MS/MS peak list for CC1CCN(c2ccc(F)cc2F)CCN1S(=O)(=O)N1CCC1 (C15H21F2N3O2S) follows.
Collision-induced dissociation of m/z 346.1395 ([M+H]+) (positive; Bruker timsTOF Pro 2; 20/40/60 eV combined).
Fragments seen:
m=113.020 h=2 <C6H3F2+>
m=120.015 h=6
m=127.036 h=3 <C7H5F2+>
m=140.031 h=36 <C7H4F2N+>
m=142.047 h=4 <C7H6F2N+>
m=156.062 h=28 <C8H8F2N+>
m=163.055 h=4
m=168.063 h=41 <C9H8F2N+>
m=170.078 h=8 <C9H10F2N+>
m=182.078 h=3 <C10H10F2N+>
m=183.074 h=4 <C9H9F2N2+>
m=209.089 h=3 <C11H11F2N2+>
m=224.113 h=9
m=225.120 h=12 <C12H15F2N2+>
m=289.083 h=100 <C12H15F2N2O2S+>
m=346.140 h=5 <C15H22F2N3O2S+>
